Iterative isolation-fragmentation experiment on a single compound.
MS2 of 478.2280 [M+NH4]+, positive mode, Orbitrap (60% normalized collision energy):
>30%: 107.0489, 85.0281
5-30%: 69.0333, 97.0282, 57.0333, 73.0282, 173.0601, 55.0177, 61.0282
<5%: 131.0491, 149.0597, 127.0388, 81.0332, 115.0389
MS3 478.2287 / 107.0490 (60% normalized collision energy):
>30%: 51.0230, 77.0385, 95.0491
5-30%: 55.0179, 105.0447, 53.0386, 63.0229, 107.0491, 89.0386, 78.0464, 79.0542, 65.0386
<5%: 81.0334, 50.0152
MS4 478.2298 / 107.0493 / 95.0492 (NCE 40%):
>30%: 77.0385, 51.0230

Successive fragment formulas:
C21H36NO11+, minus C14H29NO10 gives C7H7O+, minus C gives C6H7O+
FORMULA	C21H32O11
CLASS	Fatty Acyls / Fatty acyl glycosides
NP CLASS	Shikimates and Phenylpropanoids; Phenylethanoids (C6-C2)
SMILES	CC(CCc1ccc(O)cc1)OC1OC(COC2OC(CO)C(O)C2O)C(O)C(O)C1O
NAME	6''-Arabinosylrhododendrin
MAIN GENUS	Betula
